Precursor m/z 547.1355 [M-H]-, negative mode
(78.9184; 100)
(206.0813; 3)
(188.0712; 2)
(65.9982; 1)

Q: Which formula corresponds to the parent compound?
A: C28H29BrN4O3
Q: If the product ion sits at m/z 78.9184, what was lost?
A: C28H28N4O3
Q: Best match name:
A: Zaurategrast ethyl ester
Q: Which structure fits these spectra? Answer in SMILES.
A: CCOC(=O)C(Cc1ccc(Nc2nccc3ccncc23)cc1)NC1=C(Br)C(=O)C12CCCCC2
Q: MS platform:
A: Orbitrap ID-X
Q: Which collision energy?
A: 60% (normalized)
